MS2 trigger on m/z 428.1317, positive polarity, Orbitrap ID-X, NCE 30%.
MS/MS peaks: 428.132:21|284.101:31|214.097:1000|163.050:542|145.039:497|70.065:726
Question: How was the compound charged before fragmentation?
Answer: [M+H]+
Question: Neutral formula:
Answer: C21H16F3N5O2
Question: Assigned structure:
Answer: o1nc(-c2cccc(C(F)(F)F)c2)nc1C1CCCN1C(=O)c1n[nH]c2ccccc12
Question: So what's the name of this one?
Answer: 3-(2-{3-[3-(TRIFLUOROMETHYL)PHENYL]-1,2,4-OXADIAZOL-5-YL}PYRROLIDINE-1-CARBONYL)-1H-INDAZOLE
